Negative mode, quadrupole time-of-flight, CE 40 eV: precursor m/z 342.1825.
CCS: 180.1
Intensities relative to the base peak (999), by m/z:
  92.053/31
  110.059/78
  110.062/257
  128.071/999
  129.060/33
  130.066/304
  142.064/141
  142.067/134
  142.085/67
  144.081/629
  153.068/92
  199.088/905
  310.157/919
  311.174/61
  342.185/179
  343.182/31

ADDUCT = [M-H]-
NEUTRAL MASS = 343.1896
PRECURSOR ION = C19H24N3O3-
FRAGMENTS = 310.157 C18H20N3O2-; 199.088 C12H11N2O-; 128.071 C6H10NO2-
NEUTRAL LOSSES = CH4O (methanol) to 310.157
FORMULA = C19H25N3O3
RDBE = 9
GROUPS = ester, methoxy, urea, benzene ring, indole, piperidine
SMILES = COC(=O)C1CCN(C(=O)NCCc2c[nH]c3c(C)cccc23)CC1
